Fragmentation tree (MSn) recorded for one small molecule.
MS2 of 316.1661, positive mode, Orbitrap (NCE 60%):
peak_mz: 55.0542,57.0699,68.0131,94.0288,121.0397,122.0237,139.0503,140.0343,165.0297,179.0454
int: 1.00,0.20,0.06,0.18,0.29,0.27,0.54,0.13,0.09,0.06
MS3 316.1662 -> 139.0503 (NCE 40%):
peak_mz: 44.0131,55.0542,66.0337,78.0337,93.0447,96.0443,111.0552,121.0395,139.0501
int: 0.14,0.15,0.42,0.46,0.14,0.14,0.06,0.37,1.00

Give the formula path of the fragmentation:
C17H22N3O3+ -(C11H15NO)-> C6H7N2O2+
Which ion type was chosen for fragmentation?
[M+H]+
Give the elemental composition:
C17H21N3O3
Annotated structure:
CC(C)(C)c1cc(NC(=O)c2ccnc(OCC3CC3)c2)on1
